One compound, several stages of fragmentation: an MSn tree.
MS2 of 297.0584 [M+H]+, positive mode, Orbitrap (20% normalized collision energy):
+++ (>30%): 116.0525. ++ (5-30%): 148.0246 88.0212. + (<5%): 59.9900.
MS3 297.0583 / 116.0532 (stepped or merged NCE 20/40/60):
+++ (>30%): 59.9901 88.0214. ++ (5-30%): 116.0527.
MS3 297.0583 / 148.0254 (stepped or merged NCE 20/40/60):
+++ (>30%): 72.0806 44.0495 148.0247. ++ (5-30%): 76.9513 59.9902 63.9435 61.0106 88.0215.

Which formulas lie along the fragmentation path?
C10H21N2S4+, minus C5H11NS3 gives C5H10NS+
C10H21N2S4+, minus C5H11NS2 gives C5H10NS2+
{"formula": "C10H20N2S4", "smiles": "CCN(CC)C(=S)SSC(=S)N(CC)CC", "name": "disulfiram"}
